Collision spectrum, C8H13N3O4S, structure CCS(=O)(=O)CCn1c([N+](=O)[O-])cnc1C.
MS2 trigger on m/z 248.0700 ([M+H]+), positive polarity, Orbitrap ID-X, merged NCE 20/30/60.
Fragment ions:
mass/charge;RA;annotation
42.034;106;
56.037;36;
82.052;277;C4H6N2+
110.084;116;C6H10N2+
121.032;845;C4H9O2S+
128.045;304;C4H6N3O2+
202.077;105;C8H14N2O2S+
248.070;1000;C8H14N3O4S+
